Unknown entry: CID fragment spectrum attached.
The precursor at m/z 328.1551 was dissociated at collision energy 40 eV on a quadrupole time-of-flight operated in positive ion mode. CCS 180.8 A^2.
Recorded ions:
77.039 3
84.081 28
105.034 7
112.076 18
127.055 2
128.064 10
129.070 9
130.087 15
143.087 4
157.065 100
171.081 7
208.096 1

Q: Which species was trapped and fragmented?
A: [M+H]+
Q: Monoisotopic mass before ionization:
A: 327.1471
Q: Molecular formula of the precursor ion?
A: C19H22NO4+
Q: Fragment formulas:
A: 157.065 C11H9O+, 112.076 C6H10NO+, 84.081 C5H10N+
Q: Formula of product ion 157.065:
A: C11H9O+
Q: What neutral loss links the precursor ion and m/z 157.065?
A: C8H13NO3
Q: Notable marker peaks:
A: 77.039 = phenyl
Q: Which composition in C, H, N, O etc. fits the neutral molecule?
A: C19H21NO4
Q: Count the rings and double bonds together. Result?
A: 10
Q: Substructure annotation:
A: carboxylic acid, amide, benzene ring, pyrrolidine, furan
Q: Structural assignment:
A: CC1(C(=O)O)CCN(C(=O)CCc2ccc(-c3ccccc3)o2)C1
